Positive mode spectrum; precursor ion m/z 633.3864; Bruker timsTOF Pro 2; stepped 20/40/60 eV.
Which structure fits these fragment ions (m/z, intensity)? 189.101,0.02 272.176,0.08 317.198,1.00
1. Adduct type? [2M+H]+
2. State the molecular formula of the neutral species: C17H24N4O2
3. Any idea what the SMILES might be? C1CCN(CC2CCN(c3ccnc(C(N)=O)c3)CC2)C(=O)C1
